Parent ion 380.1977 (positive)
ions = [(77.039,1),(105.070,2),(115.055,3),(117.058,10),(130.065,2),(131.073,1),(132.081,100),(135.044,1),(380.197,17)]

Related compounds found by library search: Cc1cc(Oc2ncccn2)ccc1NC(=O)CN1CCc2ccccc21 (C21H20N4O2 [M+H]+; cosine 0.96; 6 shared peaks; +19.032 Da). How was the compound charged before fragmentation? [M+H]+. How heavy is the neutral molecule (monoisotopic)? 379.1896. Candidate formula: C22H25N3O3. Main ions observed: 132.081 C9H10N+; 117.058 C8H7N+; 115.055 C9H7+. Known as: 2-(2,3-dihydro-1H-indol-1-yl)-1-[4-(3-methoxybenzoyl)piperazin-1-yl]ethan-1-one. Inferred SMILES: COc1cccc(C(=O)N2CCN(C(=O)CN3CCc4ccccc43)CC2)c1. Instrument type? Bruker timsTOF Pro 2. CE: stepped 20/40/60 eV. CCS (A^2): 191.2.
